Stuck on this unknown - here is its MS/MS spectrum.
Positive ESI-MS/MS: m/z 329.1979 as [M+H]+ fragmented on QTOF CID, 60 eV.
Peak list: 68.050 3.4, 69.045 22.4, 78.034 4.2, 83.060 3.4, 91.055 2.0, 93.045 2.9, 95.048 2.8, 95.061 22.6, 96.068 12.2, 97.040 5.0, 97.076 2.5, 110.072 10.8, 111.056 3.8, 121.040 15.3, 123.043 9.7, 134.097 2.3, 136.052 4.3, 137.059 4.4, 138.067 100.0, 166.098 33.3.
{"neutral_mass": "328.1899", "formula": "C18H24N4O2", "rdbe": "9", "smiles": "CCn1nc(C)c(NC(=O)C(=O)Nc2c(C)cc(C)cc2C)c1C"}
